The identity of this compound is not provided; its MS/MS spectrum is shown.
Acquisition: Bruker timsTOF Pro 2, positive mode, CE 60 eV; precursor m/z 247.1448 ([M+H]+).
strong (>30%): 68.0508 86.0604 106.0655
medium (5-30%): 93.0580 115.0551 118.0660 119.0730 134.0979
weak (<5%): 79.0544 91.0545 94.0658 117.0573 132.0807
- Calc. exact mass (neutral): 246.1368
- formula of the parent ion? C14H19N2O2+
- Determine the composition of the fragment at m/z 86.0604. C4H8NO+
- Proposed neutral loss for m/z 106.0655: C7H11NO2
- Signature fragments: 91.0545 = benzyl/tropylium
- Give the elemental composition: C14H18N2O2
- Best-matching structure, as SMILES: CC1CN(C(=O)C2CC(O)CN2)c2ccccc21
